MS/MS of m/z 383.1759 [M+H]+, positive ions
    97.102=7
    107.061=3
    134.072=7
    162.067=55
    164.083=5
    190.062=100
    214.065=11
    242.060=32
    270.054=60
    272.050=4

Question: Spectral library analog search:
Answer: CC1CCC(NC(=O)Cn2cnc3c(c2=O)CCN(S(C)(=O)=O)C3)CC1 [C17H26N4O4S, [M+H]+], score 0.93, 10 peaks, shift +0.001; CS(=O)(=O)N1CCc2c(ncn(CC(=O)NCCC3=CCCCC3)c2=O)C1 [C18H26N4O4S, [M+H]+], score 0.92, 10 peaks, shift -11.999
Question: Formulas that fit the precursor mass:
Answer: C11H25F3N4O7 (+2.9 ppm), C17H26N4O4S (+3.0 ppm), C9H25F3N8O3S (-9.5 ppm); 88 CHNOPSFCl formulas within 10 ppm
Question: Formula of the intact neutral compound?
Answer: C17H26N4O4S
Question: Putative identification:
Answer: 2-{7-methanesulfonyl-4-oxo-3H,4H,5H,6H,7H,8H-pyrido[3,4-d]pyrimidin-3-yl}-N-(2-methylcyclohexyl)acetamide
Question: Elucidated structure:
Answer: CC1CCCCC1NC(=O)Cn1cnc2c(c1=O)CCN(S(C)(=O)=O)C2
Question: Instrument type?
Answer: Bruker timsTOF Pro 2
Question: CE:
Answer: 40 eV
Question: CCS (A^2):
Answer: 198.6
